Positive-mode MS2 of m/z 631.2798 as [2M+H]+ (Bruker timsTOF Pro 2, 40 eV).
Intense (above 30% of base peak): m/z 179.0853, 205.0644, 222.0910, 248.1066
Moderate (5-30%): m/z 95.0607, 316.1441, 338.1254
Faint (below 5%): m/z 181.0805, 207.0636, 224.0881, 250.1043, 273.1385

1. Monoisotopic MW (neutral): 315.1365
2. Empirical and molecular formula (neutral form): C12H21N5O3S
3. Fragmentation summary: 316.1441 C12H22N5O3S+, 248.1066 C9H18N3O3S+, 222.0910 C7H16N3O3S+, 205.0644 C7H13N2O3S+, 95.0607 C5H7N2+
4. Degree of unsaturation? 5
5. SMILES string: [nH]1cc(C(C)NC(=O)N2CCCN(S(C)(=O)=O)CC2)cn1
